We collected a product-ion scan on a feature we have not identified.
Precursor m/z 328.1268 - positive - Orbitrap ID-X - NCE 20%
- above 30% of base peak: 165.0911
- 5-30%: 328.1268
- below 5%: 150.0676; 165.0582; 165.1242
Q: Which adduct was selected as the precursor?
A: [M+H]+
Q: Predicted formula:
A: C15H16F3N3O2
Q: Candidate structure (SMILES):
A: COc1ccc(CCNc2nccc(C(F)(F)F)n2)cc1OC
Q: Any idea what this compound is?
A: N-[2-(3,4-dimethoxyphenyl)ethyl]-4-(trifluoromethyl)pyrimidin-2-amine
